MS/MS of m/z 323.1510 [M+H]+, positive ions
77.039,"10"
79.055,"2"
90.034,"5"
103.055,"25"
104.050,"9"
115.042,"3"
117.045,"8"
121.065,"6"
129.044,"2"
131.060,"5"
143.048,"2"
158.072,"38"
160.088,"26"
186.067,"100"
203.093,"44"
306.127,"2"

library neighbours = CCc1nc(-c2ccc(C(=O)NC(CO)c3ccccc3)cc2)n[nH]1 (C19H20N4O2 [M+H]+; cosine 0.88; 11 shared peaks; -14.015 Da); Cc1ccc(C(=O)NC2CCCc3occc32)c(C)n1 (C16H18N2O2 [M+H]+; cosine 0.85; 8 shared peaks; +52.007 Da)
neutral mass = 322.1430
candidate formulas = C11H23F4N2O2P (+1.2 ppm), C18H18N4O2 (+2.3 ppm), C14H26O6S (-4.0 ppm); 39 CHNOPSFCl formulas within 10 ppm
formula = C18H18N4O2
fragments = 203.093 C10H11N4O+; 186.067 C10H8N3O+; 160.088 C9H10N3+; 158.072 C9H8N3+; 103.055 C8H7+
rdbe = 12
smiles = Cn1cnc(-c2ccc(C(=O)NC(CO)c3ccccc3)cc2)n1
instrument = Bruker timsTOF Pro 2
collision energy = 20/40/60 eV combined
ccs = 183.5
